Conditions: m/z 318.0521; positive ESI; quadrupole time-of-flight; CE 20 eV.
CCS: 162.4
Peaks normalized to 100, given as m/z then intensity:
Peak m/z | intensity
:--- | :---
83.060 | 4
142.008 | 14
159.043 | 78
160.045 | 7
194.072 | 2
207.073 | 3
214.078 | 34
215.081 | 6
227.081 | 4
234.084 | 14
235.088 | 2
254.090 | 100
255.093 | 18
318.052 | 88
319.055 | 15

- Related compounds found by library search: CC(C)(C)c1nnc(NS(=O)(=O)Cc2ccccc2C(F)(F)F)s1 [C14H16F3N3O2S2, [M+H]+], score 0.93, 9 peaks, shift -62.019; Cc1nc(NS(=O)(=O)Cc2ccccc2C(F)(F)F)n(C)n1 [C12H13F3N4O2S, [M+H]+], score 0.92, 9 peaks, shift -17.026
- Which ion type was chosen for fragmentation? [M+H]+
- Molecular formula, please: C12H10F3N3O2S
- Annotate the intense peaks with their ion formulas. 159.043 C8H6F3+
- Groups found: sulfonamide, benzene ring, trifluoromethyl
- Deduced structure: O=S(=O)(Cc1ccccc1C(F)(F)F)Nc1cnccn1
